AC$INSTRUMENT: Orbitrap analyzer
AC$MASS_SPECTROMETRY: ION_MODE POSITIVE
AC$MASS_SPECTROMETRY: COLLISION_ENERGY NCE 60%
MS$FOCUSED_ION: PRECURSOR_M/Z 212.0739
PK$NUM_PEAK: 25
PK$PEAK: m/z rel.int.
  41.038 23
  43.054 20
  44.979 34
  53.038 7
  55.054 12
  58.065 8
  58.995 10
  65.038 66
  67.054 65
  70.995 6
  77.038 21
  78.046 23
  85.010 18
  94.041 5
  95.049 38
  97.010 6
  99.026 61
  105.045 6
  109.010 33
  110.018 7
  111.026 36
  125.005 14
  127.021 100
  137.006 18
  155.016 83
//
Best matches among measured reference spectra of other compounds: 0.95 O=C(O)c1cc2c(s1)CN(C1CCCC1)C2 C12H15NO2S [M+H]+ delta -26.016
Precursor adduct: [M+H]+
Give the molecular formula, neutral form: C10H13NO2S
Which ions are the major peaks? 155.016 C7H7O2S+, 127.021 C6H7OS+, 65.038 C5H5+
What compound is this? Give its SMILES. CC(C)N1Cc2cc(C(=O)O)sc2C1
